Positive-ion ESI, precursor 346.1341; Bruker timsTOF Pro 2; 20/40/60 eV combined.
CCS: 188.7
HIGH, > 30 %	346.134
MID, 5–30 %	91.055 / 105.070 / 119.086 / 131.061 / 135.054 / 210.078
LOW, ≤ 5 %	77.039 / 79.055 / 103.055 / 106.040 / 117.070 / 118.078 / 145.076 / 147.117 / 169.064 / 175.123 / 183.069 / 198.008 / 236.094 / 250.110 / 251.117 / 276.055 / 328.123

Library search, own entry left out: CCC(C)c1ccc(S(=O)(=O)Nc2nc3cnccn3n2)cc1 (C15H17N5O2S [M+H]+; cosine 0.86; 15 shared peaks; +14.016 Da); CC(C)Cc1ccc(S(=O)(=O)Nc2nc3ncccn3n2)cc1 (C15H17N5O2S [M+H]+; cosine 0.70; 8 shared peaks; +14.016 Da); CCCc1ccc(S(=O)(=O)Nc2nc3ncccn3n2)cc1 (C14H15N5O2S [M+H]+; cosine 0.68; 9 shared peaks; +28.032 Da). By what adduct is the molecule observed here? [M+H]+. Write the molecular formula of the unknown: C16H19N5O2S. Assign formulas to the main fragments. 147.117 C11H15+; 119.086 C9H11+; 118.078 C9H10+; 117.070 C9H9+. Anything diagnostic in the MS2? 77.039 = phenyl. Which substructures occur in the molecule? sulfonamide; benzene ring. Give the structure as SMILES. CCC(C)(C)c1ccc(S(=O)(=O)Nc2nc3cnccn3n2)cc1.
